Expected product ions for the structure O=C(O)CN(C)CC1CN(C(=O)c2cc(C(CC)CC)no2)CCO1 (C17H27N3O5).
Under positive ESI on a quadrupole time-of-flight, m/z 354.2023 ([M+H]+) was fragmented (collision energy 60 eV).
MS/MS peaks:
Strong [> 30 %]: 68.0126, 70.0647, 74.0594, 82.0648, 100.0757, 128.0707
Medium [5–30 %]: 80.0487, 84.0802, 98.0596, 102.0550, 138.0908, 139.0509
CCS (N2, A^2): 188.5
